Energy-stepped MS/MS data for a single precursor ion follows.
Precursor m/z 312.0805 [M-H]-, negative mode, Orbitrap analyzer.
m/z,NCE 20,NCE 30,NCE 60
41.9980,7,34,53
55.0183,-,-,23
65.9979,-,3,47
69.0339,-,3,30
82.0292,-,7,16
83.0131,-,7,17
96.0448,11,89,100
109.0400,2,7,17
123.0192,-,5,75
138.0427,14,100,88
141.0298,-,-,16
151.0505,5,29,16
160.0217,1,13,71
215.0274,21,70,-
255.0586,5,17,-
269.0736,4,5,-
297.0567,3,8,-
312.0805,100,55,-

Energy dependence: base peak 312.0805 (C16H14N3O2S-) at low CE -> 96.0448 (C5H6NO-) at high CE.
1. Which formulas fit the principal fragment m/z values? 215.0274 C11H7N2OS-, 160.0217 C9H6NS-, 151.0505 C7H7N2O2-, 138.0427 C6H6N2O2-, 123.0192 C5H3N2O2-, 109.0400 C5H5N2O-, 96.0448 C5H6NO-, 82.0292 C4H4NO-
2. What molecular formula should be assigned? C16H15N3O2S
3. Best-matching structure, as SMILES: Cc1noc(C)c1C(=O)NCc1ccnc(-c2cccs2)c1
